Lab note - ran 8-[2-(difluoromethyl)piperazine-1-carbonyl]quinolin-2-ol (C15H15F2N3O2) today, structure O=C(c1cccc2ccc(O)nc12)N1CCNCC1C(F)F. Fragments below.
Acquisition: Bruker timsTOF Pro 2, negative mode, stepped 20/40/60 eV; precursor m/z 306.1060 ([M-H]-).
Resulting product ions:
116.051 ... 11, 142.030 ... 4,
143.038 ... 12, 144.046 ... 99,
169.041 ... 13, 172.040 ... 10,
184.041 ... 10, 186.057 ... 27,
211.051 ... 12, 224.083 ... 6,
225.067 ... 12, 238.099 ... 5,
248.084 ... 25, 266.094 ... 100,
286.100 ... 67, 306.107 ... 16
